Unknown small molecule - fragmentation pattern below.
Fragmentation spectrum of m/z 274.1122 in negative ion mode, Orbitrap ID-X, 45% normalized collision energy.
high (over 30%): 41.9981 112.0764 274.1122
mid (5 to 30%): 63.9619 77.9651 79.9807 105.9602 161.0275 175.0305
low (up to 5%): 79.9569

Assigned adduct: [M-H]-. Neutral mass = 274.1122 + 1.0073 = 275.1195 Da.
Filtering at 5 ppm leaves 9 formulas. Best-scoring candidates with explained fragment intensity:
C10H15F2N5O2 +0.3 ppm, 76%
C12H21NO4S +1.3 ppm, 100%
C11H19FN3O2P -1.5 ppm, 73%
C7H16F3N5O3 -3.8 ppm, 73%
C13H14FN5O +4.5 ppm, 81%
C13H14FN5O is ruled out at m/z 63.9619, a fragment that C12H21NO4S explains as O2S-.
The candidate C12H21NO4S wins on explained fragment intensity; error +1.3 ppm, RDBE 3.
Annotated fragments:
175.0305 C6H9NO3S-, loss of C6H11O
112.0764 C6H10NO-, loss of C6H10O3S
105.9602 CNO3S-, loss of C11H20O
79.9807 H2NO2S-, loss of C12H18O2
77.9651 NO2S-, loss of C12H20O2
63.9619 O2S-, loss of C12H20NO2
41.9981 CNO-, loss of C11H20O3S; cyanate
Note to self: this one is O=C(NS(=O)(=O)CC1CCCCO1)C1CCCC1, C12H21NO4S.
